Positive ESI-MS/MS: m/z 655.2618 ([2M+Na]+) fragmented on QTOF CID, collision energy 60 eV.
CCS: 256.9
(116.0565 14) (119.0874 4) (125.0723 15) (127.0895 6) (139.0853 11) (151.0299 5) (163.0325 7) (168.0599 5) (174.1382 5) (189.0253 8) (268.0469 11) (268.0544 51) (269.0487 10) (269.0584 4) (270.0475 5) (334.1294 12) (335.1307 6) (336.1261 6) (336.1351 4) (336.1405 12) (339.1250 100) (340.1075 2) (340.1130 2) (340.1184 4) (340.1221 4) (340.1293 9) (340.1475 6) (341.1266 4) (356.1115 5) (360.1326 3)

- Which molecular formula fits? C16H20N4OS
- Structure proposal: CC(C)(c1ccccc1)c1nnc(NC(=O)N2CCCC2)s1
